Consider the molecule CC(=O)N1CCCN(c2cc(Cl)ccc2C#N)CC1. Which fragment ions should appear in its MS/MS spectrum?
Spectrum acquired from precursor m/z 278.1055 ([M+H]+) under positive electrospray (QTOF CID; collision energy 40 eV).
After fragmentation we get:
84.080 13 C5H10N+
144.068 11 C9H8N2+
164.027 11 C9H7ClN+
165.022 82 C8H6ClN2+
179.038 100 C9H8ClN2+
193.053 56 C10H10ClN2+
208.064 32 C10H11ClN3+
236.095 42 C12H15ClN3+
